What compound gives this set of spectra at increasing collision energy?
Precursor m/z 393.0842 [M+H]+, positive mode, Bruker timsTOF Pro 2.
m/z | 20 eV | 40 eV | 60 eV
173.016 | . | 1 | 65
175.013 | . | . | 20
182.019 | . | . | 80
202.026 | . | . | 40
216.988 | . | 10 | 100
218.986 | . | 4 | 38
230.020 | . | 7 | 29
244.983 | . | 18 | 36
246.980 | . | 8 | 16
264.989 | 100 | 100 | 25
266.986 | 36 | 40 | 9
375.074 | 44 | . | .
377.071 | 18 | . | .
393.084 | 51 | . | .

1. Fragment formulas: 375.074 C19H17ClFN2OS+, 264.989 C13H7ClFOS+
2. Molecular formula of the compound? C19H18ClFN2O2S
3. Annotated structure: CC1CCNC(=O)C1NC(=O)c1c(F)cccc1Sc1ccc(Cl)cc1
